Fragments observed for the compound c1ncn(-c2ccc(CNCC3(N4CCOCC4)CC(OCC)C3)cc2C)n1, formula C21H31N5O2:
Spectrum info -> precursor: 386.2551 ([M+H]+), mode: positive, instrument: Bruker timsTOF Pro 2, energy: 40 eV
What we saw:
# +++ [> 30 %]
172.088 152.108 198.150
# ++ [5–30 %]
150.092 145.077 118.066 154.087 183.126 154.123 86.060 85.065 122.097
Ion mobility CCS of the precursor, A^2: 194.3
